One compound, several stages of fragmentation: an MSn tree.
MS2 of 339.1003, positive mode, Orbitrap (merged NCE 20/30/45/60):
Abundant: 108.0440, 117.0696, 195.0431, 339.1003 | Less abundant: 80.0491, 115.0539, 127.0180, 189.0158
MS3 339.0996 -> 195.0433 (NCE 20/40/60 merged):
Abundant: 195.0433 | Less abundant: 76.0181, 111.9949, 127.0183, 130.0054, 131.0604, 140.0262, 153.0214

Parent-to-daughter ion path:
C18H16ClN4O+ -(C10H8O)-> C8H8ClN4+
Q: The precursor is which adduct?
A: [M+H]+
Q: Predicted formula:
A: C18H15ClN4O
Q: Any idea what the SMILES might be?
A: O=C(Nc1ccn(-c2ncccc2Cl)n1)C1CCc2ccccc21
